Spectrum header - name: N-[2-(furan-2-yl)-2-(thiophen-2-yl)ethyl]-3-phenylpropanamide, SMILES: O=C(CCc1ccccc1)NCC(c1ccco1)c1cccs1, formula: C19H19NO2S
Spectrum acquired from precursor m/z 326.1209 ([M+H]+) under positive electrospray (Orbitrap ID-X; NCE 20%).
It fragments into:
MEDIUM: m/z 105.070 [C8H9+], 109.011 [C6H5S+], 110.060 [C6H8NO+], 126.037 [C6H8NS+], 133.065 [C9H9O+], 258.095 [C15H16NOS+]
STRONG: m/z 150.091 [C9H12NO+], 177.037 [C10H9OS+]
